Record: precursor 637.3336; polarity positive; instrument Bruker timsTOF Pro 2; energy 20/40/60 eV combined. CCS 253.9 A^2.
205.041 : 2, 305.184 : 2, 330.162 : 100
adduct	[2M+Na]+
formula	C16H25N3OS
fragments	330.162 C16H25N3NaOS+
smiles	CCc1cnc(CCNC(=O)N2CCC3CCCCC32)s1
